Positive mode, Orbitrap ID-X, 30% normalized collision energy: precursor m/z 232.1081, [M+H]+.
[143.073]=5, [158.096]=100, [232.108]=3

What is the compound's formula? C12H13N3O2
Precursor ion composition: C12H14N3O2+
Calc. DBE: 8
Proposed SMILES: Cc1ccc(-n2nnc(CC(=O)O)c2C)cc1
